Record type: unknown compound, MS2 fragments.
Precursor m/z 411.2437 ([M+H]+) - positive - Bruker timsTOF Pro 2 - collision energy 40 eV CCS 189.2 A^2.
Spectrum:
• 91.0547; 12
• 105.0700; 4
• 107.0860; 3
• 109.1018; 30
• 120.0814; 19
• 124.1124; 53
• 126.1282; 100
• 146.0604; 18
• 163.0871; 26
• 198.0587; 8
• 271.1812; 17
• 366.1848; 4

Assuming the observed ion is [M+H]+, M is 411.2437 - 1.0073 = 410.2364 Da.
Mass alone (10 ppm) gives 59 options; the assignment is C20H34N4O3S, error +3.1 ppm, RDBE 6.
Fragment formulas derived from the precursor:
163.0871 C9H11N2O+, loss of C11H24N2O2S
126.1282 C8H16N+, loss of C12H19N3O3S
124.1124 C8H14N+, loss of C12H21N3O3S
120.0814 C8H10N+, loss of C12H25N3O3S
109.1018 C8H13+, loss of C12H22N4O3S
Explained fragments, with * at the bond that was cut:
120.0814 *Cc1ccc(CN*)cc1
109.1018 *CC1(*)CCCCCC1
Our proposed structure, CN(C)C1(CNC(=O)NCc2ccc(CS(=O)(=O)NC)cc2)CCCCCC1, matches the formula C20H34N4O3S.
